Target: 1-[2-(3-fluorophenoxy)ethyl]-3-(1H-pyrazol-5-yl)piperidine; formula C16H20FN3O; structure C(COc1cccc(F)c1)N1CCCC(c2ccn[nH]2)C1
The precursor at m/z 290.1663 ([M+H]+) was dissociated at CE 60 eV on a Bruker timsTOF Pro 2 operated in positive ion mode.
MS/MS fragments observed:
**above 30% of base peak** 81.0454 95.0607 96.0814 107.0610 108.0687 109.0450 119.0610 120.0690
**5-30%** 80.0498 82.0654 91.0546 92.0508 94.0656 95.0296 97.0903 121.0764 133.0771 135.0934 139.0570 150.1028
